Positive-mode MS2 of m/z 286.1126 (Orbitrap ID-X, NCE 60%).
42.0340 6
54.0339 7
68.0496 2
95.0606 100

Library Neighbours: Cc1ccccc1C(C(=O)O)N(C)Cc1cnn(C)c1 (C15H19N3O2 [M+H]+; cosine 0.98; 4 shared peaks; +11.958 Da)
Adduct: [M+H-H2O]+
Formula: C14H17N5OS
Fragments: 95.0606 C5H7N2+
Rdbe: 9
Smiles: Cn1cc(Cn2cc(CC(C)(O)c3cccs3)nn2)cn1
